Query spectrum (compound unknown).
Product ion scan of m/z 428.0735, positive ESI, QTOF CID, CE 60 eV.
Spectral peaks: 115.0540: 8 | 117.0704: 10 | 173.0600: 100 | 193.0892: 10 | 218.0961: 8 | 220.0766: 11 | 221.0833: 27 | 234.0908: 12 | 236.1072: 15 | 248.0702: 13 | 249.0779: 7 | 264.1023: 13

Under [M+H]+, neutral M equals 428.0735 - 1.0073 = 427.0662 Da.
Mass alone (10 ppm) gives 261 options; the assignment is C20H17N3O4S2, error +0.4 ppm, RDBE 14.
Product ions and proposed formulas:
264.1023 C17H14NO2+, loss of C3H4N2O2S2
236.1072 C16H14NO+, loss of C4H4N2O3S2
220.0766 C15H10NO+, loss of C5H8N2O3S2
173.0600 C11H9O2+, loss of C9H9N3O2S2
117.0704 C9H9+, loss of C11H9N3O4S2
The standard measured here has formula C20H17N3O4S2 and structure Cc1ccc2oc(C(=O)Nc3ccc(S(=O)(=O)Nc4nccs4)cc3)c(C)c2c1.
